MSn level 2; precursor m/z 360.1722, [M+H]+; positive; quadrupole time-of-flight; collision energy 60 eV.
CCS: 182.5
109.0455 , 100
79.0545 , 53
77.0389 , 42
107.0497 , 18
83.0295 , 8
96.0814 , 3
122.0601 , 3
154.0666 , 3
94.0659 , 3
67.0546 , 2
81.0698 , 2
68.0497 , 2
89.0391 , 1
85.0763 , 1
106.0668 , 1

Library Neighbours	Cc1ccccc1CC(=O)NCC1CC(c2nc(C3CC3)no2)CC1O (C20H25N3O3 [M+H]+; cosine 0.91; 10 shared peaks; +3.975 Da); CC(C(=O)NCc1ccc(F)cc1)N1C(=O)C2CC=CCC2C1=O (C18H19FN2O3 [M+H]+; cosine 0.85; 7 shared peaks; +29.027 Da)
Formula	C19H22FN3O3
Fragments	122.0601 C7H8NO+, 109.0455 C7H6F+, 96.0814 C6H10N+, 79.0545 C6H7+, 77.0389 C6H5+
Diagnostic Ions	109.0455 = fluorobenzyl; 77.0389 = phenyl
Smiles	O=C(Cc1ccccc1F)NCC1CC(c2nc(C3CC3)no2)CC1O
Name	N-{[(1R,2R,4S)-4-(3-cyclopropyl-1,2,4-oxadiazol-5-yl)-2-hydroxycyclopentyl]methyl}-2-(2-fluorophenyl)acetamide
